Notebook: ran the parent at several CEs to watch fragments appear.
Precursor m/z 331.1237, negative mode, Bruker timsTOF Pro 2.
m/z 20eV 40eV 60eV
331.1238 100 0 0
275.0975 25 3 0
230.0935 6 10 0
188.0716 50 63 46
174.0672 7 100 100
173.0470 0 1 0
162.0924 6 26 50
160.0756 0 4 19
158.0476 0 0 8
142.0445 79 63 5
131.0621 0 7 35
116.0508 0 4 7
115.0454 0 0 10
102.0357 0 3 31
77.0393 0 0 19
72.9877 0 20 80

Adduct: [M-H]-
Formula: C16H20N4O2S
Smiles: CCC(=O)NC(C(=O)Nc1nnc(C(C)C)s1)c1ccccc1
